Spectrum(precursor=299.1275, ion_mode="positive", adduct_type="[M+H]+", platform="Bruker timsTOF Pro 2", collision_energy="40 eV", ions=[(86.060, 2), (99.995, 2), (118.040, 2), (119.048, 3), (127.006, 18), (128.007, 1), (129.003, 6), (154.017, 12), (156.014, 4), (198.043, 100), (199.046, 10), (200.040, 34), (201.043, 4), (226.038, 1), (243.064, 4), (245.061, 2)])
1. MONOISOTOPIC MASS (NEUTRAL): 298.1197
2. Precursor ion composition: C13H20ClN4O2+
3. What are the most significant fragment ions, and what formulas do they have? 243.064 C9H12ClN4O2+; 198.043 C8H9ClN3O+; 154.017 C6H5ClN3+
4. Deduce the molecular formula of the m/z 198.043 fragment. C8H9ClN3O+
5. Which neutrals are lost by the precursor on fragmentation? C4H8 (butene) to 243.064
6. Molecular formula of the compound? C13H19ClN4O2
7. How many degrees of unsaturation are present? 6
8. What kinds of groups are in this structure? amide; morpholine; pyrimidine; aryl chloride
9. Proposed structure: CC(C)(C)NC(=O)c1nc(N2CCOCC2)ncc1Cl
